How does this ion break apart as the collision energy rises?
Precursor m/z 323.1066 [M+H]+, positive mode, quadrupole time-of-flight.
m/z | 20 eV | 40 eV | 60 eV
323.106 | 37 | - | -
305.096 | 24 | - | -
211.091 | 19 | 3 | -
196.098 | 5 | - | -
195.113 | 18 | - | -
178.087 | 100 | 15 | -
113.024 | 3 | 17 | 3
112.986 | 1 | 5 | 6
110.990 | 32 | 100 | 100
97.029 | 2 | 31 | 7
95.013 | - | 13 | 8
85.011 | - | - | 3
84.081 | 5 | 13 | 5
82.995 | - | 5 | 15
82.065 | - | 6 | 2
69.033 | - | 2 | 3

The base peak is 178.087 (C10H12NO2+) when the collision energy is low and 110.990 (C5H3OS+) when it is high.
{"fragments": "305.096 C15H17N2O3S+; 211.091 C10H15N2OS+; 195.113 C10H15N2O2+; 178.087 C10H12NO2+; 113.024 C5H5O3+; 110.990 C5H3OS+; 97.029 C5H5O2+; 95.013 C5H3O2+", "formula": "C15H18N2O4S", "smiles": "O=C(NC1CCN(C(=O)C2(C(=O)O)CC2)CC1)c1ccsc1"}
